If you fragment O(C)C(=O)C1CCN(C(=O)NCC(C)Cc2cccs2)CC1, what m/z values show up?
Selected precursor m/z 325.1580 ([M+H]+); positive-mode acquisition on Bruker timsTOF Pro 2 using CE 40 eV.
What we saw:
strong (>30%): 84.0820 [C5H10N+] 112.0766 [C6H10NO+] 144.1029 [C7H14NO2+]
medium (5-30%): 94.0662 [C6H8N+] 97.0116 [C5H5S+] 110.0613 [C6H8NO+] 142.0872 [C7H12NO2+]
weak (<5%): 82.0662 [C5H8N+] 98.0975 [C6H12N+] 127.0764 [C7H11O2+] 137.0427 [C8H9S+] 138.0554 [C7H8NO2+] 139.0583 [C8H11S+] 170.0819 [C8H12NO3+]
Ion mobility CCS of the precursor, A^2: 174.6
